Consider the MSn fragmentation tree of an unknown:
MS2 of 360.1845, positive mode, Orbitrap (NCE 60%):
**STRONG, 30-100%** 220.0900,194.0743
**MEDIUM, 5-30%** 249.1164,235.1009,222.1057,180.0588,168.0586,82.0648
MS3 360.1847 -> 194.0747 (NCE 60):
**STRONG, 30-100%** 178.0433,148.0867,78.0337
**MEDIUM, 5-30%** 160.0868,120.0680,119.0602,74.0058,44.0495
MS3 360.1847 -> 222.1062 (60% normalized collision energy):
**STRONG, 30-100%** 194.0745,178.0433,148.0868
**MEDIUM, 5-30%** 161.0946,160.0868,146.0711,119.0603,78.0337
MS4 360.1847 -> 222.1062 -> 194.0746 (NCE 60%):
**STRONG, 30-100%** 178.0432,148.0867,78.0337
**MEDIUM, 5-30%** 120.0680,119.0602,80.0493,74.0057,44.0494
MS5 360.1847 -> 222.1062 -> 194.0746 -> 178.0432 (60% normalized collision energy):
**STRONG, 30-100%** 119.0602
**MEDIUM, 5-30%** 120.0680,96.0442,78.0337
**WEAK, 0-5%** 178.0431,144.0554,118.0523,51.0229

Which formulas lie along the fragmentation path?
C18H26N5OS+ -(C9H14N2O)-> C9H12N3S+
C18H26N5OS+ -(C7H10N2O)-> C11H16N3S+ -(C2H4)-> C9H12N3S+ -(CH4)-> C8H8N3S+
ADDUCT: [M+H]+
FORMULA: C18H25N5OS
SMILES: CSc1nc(C2CCC2)cc(N2CCN(Cc3cc(C)on3)CC2)n1
